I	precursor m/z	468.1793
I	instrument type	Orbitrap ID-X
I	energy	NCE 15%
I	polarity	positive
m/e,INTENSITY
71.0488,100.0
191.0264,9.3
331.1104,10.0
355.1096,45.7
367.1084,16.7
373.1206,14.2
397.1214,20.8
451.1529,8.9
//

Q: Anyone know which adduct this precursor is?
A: [M+NH4]+
Q: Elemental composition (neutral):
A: C23H27ClO7
Q: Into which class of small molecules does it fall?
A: Organooxygen compounds / Carbohydrates and carbohydrate conjugates
Q: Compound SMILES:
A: OCC1OC(c2ccc(Cl)c(Cc3ccc(OC4CCOC4)cc3)c2)C(O)C(O)C1O
Q: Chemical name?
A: Empagliflozin
